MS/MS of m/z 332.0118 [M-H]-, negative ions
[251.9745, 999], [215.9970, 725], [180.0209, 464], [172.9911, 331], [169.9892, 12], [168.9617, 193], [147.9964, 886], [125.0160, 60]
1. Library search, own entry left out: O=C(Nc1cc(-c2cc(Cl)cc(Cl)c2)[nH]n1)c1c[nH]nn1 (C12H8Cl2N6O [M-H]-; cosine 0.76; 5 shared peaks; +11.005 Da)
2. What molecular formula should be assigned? C14H9Cl2N5O
3. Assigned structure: O=C(Nc1cc(-c2cc(Cl)cc(Cl)c2)[nH]n1)c1ccncn1
4. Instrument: Bruker timsTOF Pro 2
5. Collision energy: 60 eV
6. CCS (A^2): 176.5
